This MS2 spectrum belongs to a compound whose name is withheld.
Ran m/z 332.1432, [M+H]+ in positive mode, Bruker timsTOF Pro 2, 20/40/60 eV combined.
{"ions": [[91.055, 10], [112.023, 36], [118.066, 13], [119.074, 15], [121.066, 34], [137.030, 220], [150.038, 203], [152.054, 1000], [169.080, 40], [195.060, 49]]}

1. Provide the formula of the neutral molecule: C17H21N3O2S
2. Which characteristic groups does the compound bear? phenol; urea; benzene ring; thiazole
3. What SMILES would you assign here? C1CC1C(NC(=O)NC(C)c1cccc(O)c1)c1nc(C)cs1
